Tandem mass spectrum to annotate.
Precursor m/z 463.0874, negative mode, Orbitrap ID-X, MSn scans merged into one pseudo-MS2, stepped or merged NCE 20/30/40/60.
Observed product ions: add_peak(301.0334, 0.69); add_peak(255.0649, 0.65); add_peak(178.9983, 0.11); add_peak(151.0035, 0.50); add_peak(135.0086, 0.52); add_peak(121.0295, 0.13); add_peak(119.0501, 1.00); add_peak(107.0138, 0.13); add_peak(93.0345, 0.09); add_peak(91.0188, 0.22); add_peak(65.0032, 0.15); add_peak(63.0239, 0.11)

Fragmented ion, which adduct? [M-H]-. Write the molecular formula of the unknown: C21H20O12. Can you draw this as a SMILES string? O=c1c(O)c(-c2ccc(OC3OC(CO)C(O)C(O)C3O)c(O)c2)oc2cc(O)cc(O)c12. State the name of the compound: Spiraeoside.
